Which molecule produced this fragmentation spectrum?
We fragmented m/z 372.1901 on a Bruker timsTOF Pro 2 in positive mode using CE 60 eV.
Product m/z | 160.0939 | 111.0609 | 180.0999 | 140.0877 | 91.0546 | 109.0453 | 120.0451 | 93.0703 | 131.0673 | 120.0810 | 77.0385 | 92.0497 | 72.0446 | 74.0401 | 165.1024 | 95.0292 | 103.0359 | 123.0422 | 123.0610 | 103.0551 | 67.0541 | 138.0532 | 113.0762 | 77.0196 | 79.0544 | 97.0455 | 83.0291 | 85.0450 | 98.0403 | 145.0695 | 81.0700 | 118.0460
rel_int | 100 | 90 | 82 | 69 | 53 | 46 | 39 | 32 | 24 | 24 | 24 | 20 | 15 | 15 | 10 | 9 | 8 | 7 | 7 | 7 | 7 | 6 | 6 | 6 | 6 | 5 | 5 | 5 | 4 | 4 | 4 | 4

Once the [M+H]+ adduct is accounted for, M = 372.1901 - 1.0073 = 371.1828 Da.
62 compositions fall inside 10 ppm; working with C18H24F3N3O2 (+2.1 ppm; RDBE 7).
Identify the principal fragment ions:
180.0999 C8H13F3N+, loss of C10H12N2O2
160.0939 C8H12F2N+, loss of C10H13FN2O2
131.0673 C7H9F2+, loss of C11H16FN3O2
120.0810 C8H10N+, loss of C10H15F3N2O2
111.0609 C7H8F+, loss of C11H17F2N3O2
93.0703 C7H9+, loss of C11H16F3N3O2
91.0546 C7H7+, loss of C11H18F3N3O2
Answer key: 3-{2-[2,2-dimethyl-3-(trifluoromethyl)pyrrolidin-1-yl]acetamido}-N,N-dimethylbenzamide (C18H24F3N3O2); SMILES CN(C)C(=O)c1cccc(NC(=O)CN2CCC(C(F)(F)F)C2(C)C)c1
